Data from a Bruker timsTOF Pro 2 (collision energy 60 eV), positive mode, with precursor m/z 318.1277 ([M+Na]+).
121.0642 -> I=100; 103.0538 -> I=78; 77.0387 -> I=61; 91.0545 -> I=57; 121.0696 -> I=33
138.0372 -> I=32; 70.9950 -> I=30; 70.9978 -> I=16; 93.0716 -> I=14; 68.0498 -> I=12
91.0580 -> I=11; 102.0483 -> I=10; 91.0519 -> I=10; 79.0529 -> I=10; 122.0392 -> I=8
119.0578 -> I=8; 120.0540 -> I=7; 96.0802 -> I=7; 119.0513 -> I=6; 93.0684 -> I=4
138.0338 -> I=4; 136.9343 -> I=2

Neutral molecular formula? C13H20F3NO3. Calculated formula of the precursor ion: C13H20F3NNaO3+. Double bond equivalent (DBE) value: 3. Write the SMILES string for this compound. COC(=O)C1CCCCCC1NC(=O)CCC(F)(F)F. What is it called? methyl 2-(4,4,4-trifluorobutanamido)cycloheptane-1-carboxylate.
